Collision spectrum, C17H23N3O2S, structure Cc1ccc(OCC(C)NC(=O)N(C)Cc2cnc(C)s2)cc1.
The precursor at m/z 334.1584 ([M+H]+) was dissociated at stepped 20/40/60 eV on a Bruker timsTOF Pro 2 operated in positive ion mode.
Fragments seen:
112.0223: 999, 334.1588: 529
226.1014: 180, 100.0224: 160
277.1374: 93, 115.0875: 82
166.1234: 73, 102.0380: 64
70.9963: 42, 121.0654: 27
141.0489: 27, 220.0792: 22
CCS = 173.3
